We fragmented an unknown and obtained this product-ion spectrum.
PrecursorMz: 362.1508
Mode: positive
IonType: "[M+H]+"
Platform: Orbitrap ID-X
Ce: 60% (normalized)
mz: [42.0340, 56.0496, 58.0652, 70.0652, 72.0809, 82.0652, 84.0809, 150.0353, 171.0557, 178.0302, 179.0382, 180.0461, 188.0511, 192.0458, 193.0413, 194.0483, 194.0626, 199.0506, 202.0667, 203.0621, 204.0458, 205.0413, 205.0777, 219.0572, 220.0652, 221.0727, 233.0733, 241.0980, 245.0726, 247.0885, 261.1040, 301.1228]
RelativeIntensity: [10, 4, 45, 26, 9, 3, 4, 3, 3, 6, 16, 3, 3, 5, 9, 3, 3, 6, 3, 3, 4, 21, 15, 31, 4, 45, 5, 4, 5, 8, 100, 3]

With [M+H]+ as the ion type, we get M = 362.1508 - 1.0073 = 361.1435.
There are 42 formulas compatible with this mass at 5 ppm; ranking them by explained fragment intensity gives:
C18H20FN3O4 -0.7 ppm, 98%
C12H21FN7O3P +2.1 ppm, 97%
C11H20FN9O2S -2.6 ppm, 96%
C12H24N7O2PS -4.0 ppm, 95%
C14H19N9OS +0.5 ppm, 94%
Most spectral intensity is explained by C18H20FN3O4; it sits at -0.7 ppm with RDBE 10.
Working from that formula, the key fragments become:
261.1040 C14H14FN2O2+, loss of C4H7NO2
221.0727 C11H10FN2O2+, loss of C7H11NO2
219.0572 C11H8FN2O2+, loss of C7H13NO2
205.0777 C11H10FN2O+, loss of C7H11NO3
205.0413 C10H6FN2O2+, loss of C8H15NO2
179.0382 C9H6FNO2+, loss of C9H15N2O2
70.0652 C4H8N+, loss of C14H13FN2O4
58.0652 C3H8N+, loss of C15H13FN2O4
42.0340 C2H4N+, loss of C16H17FN2O4
Structure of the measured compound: Levofloxacin, C18H20FN3O4, CC1COc2c(N3CCN(C)CC3)c(F)cc3c(=O)c(C(=O)O)cn1c23.
